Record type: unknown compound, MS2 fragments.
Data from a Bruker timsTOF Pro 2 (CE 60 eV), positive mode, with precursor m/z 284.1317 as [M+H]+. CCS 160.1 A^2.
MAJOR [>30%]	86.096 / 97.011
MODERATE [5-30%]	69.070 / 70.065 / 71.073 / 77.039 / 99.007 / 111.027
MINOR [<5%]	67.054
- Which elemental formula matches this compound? C14H21NO3S
- Connectivity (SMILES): COC(=O)C(NC(=O)CCc1ccsc1)C(C)(C)C
